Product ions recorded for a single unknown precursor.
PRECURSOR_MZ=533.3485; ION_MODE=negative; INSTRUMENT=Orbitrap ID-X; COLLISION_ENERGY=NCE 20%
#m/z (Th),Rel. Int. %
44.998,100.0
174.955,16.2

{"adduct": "[M+HCOO]-", "formula": "C30H48O5", "smiles": "CC(C)(O)C(O)C1CC(C)C2=C3CC(O)C4C5(C)CCC(=O)C(C)(C)C5CCC4(C)C3(C)CC2O1", "name": "alisol F"}
